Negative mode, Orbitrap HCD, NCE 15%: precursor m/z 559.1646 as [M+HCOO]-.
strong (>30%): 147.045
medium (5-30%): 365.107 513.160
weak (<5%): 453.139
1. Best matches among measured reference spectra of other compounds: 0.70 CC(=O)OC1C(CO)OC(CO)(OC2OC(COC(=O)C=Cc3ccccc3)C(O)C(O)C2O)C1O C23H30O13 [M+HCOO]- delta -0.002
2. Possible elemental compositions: C13H24F6N10O3S (+1.2 ppm), C26H28F2N4OS2 (-1.7 ppm), C16H32ClN8O5PS (+4.2 ppm), C23H30O13 (-4.4 ppm), C14H32FN4O13P (-4.6 ppm); 235 CHNOPSFCl formulas within 5 ppm
3. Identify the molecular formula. C23H30O13
4. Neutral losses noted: CH2O2 (formic acid from the adduct) to 513.160
5. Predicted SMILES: CC(=O)OCC1OC(OC2(CO)OC(CO)C(OC(=O)C=Cc3ccccc3)C2O)C(O)C(O)C1O
